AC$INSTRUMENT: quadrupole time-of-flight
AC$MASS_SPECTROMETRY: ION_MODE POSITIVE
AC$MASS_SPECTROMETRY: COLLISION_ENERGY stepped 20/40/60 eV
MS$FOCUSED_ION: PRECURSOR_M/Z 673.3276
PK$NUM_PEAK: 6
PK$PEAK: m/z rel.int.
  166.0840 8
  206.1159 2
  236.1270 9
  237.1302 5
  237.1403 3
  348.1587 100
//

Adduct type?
[2M+Na]+
Anyone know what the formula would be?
C17H24FNO4
Assign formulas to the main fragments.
348.1587 C17H24FNNaO4+; 166.0840 C7H13NNaO2+
SMILES:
COCC1(O)CCN(C(=O)C(C)(C)Oc2ccc(F)cc2)CC1
Compound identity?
2-(4-fluorophenoxy)-1-[4-hydroxy-4-(methoxymethyl)piperidin-1-yl]-2-methylpropan-1-one
